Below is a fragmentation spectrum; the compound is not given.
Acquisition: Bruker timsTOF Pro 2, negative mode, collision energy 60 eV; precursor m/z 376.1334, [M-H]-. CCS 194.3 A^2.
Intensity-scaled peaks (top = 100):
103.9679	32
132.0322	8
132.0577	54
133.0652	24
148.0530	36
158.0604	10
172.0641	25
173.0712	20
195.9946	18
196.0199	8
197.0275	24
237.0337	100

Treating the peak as [M-H]- leaves a neutral of 376.1334 + 1.0073 = 377.1407 Da.
98 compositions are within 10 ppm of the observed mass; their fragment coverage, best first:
C13H24ClN7O2S +1.6 ppm, 100%
C11H20FN9O3S +3.4 ppm, 100%
C15H24FN3O5S -3.7 ppm, 100%
C18H23N3O4S -0.7 ppm, 98%
C11H23N9O2S2 -2.5 ppm, 93%
Equal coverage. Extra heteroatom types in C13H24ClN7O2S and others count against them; C18H23N3O4S stands (-0.7 ppm, RDBE 9).
So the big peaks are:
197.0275 C9H9O3S-, loss of C9H13N3O
195.9946 C7H4N2O3S-, loss of C11H18NO
133.0652 C9H9O-, loss of C9H13N3O3S
132.0577 C7H6N3-, loss of C11H16O4S
Structural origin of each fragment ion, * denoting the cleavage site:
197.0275 *S(=O)(=O)c1ccc2c(c1)CC(C)O2
133.0652 *c1ccc2c(c1)CC(C)O2
Compound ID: N-[5-(cyclohexylmethyl)-1,3,4-oxadiazol-2-yl]-2-methyl-2,3-dihydro-1-benzofuran-5-sulfonamide; molecular formula C18H23N3O4S; SMILES CC1Cc2cc(S(=O)(=O)Nc3nnc(CC4CCCCC4)o3)ccc2O1
